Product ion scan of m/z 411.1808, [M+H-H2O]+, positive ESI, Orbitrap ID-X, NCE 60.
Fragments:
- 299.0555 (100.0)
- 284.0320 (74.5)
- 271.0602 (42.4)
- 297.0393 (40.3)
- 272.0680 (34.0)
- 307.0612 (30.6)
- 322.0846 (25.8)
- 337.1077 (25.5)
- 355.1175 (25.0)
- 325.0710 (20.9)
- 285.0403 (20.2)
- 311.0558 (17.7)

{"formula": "C24H28O7", "np_class": "Shikimates and Phenylpropanoids > Xanthones > Plant xanthones", "smiles": "O(C)c1c(O)cc2oc3cc(O)c(CCC(C)(C)O)c(O)c3c(=O)c2c1CC=C(C)C", "name": "Cratoxylone", "main_genus": "Garcinia"}
